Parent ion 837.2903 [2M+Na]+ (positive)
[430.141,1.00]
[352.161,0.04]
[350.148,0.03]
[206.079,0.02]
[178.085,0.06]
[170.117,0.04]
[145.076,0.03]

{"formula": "C19H25N3O5S", "groups": "ester; amide; sulfone; benzene ring; piperidine; imidazole", "smiles": "CCOC(=O)C1CCCCN1C(=O)Cn1c(CS(C)(=O)=O)nc2ccccc21", "instrument": "Bruker timsTOF Pro 2", "collision_energy": "60 eV", "ccs": "268.4"}
